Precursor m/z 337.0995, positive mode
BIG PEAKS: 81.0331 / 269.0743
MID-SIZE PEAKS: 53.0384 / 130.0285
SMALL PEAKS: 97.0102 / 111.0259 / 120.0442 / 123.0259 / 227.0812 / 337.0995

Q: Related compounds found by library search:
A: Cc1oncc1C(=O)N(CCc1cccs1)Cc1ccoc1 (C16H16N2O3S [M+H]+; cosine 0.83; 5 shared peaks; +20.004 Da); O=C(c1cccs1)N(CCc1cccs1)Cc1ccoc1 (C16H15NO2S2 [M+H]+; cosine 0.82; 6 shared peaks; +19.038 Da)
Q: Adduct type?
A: [M+H]+
Q: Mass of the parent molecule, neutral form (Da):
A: 336.0932
Q: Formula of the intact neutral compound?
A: C19H16N2O2S
Q: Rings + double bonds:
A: 13
Q: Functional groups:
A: amide; nitrile; benzene ring; furan; thiophene
Q: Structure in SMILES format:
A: N#Cc1cccc(C(=O)N(CCc2cccs2)Cc2ccco2)c1
Q: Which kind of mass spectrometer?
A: Orbitrap ID-X
Q: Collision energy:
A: merged NCE 15/20/60
